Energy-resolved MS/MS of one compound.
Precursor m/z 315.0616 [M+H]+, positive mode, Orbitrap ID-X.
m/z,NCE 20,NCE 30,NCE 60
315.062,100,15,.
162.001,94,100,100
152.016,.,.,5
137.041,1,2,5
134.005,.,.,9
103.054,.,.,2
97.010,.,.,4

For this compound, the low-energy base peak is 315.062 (C16H15N2OS2+) and the high-energy base peak is 162.001 (C8H4NOS+).
From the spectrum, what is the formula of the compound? C16H14N2OS2
Structure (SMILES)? O=C(c1ccc2ncsc2c1)N1CCC(c2ccsc2)C1
